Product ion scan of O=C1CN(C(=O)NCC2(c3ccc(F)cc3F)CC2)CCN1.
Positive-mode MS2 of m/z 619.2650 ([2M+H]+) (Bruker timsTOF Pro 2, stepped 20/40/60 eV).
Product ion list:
* 73.0749 | 104
* 99.0546 | 243
* 101.0699 | 36
* 127.0347 | 53
* 127.0507 | 103
* 144.0769 | 260
* 167.0666 | 250
* 310.1357 | 1000
